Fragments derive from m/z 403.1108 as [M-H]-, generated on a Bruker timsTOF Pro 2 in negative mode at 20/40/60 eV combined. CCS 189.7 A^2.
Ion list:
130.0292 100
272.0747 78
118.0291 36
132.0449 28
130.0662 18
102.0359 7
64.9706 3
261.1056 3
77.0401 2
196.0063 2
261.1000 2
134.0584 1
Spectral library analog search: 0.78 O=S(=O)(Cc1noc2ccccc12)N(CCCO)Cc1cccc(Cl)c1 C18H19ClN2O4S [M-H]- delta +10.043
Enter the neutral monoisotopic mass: 404.1195
Possible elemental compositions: C23H20N2O3S (-3.4 ppm), C11H17F5N8OS (+3.6 ppm), C23H18ClFN4 (-5.8 ppm), C12H17FN8O7 (-5.8 ppm); 190 CHNOPSFCl formulas within 10 ppm
Formula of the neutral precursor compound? C23H20N2O3S
Structure, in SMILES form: c1cccc2c1C(c1ccccc1)N(S(=O)(=O)Cc1noc3ccccc13)CC2
Title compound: (1S)-2-[(1,2-benzoxazol-3-yl)methanesulfonyl]-1-phenyl-1,2,3,4-tetrahydroisoquinoline
